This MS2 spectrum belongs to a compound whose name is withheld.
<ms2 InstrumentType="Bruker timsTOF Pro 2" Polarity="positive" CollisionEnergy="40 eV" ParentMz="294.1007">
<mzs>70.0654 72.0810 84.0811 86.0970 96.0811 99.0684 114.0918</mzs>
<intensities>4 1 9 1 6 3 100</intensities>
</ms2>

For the [M+H]+ case the neutral comes to 294.1007 - 1.0073 = 293.0934 Da.
Formula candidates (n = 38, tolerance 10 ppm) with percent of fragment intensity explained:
C11H19NO6S +0.4 ppm, 100%
C9H13F2N5O4 -0.5 ppm, 100%
C14H16ClN3O2 +1.1 ppm, 100%
C9H17Cl2N7 +4.0 ppm, 100%
C15H11N5O2 +7.3 ppm, 100%
Fragment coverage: C14H16ClN3O2 equals C9H17Cl2N7. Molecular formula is C14H16ClN3O2 (+1.1 ppm, RDBE 8).
Taking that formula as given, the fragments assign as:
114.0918 C6H12NO+, loss of C8H5ClN2O
96.0811 C6H10N+, loss of C8H7ClN2O2
84.0811 C5H10N+, loss of C9H7ClN2O2
70.0654 C4H8N+, loss of C10H9ClN2O2
Match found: C14H16ClN3O2 / CC1CN(Cc2nnc(-c3ccc(Cl)cc3)o2)CCO1
